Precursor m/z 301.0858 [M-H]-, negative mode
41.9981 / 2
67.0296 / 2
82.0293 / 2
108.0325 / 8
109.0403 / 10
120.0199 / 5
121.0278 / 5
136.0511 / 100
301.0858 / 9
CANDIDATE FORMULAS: C13H11FN6O2 (+1.1 ppm), C7H17Cl2FN8 (-2.2 ppm), C14H19ClO5 (+3.2 ppm), C20H14O3 (-4.0 ppm); 30 CHNOPSFCl formulas within 5 ppm
FORMULA: C13H11FN6O2
RDBE: 11
GROUPS: amide; benzene ring; pyrazole; aryl fluoride
SMILES: Cn1ncc2c(=O)n(CC(=O)Nc3cccc(F)c3)nnc21
INSTRUMENT: Orbitrap ID-X
COLLISION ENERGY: 20% (normalized)
